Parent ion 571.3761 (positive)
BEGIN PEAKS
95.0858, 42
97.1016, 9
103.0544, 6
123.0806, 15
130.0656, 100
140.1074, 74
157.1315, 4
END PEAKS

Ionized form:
[2M+H]+
MONOISOTOPIC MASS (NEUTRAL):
285.1841
Which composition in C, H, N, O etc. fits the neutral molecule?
C17H23N3O
Key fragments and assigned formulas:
140.1074 C8H14NO+; 130.0656 C9H8N+; 123.0806 C8H11O+; 97.1016 C7H13+; 95.0858 C7H11+
Putative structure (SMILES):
c1(C(C)NCC2CCC(C(N)=O)CC2)cccc(C#N)c1
Which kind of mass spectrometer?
Bruker timsTOF Pro 2
CE:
60 eV
CCS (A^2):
237.6
